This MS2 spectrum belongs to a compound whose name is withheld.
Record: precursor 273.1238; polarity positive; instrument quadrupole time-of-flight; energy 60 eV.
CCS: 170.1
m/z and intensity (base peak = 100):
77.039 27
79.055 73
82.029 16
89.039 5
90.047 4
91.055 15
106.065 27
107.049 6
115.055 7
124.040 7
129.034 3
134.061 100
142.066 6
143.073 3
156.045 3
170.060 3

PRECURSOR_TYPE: [M+H-CH3OH]+. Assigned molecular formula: C16H20N2O4. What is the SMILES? COC(OC)c1ccc(CNC(=O)c2nc(C)oc2C)cc1.
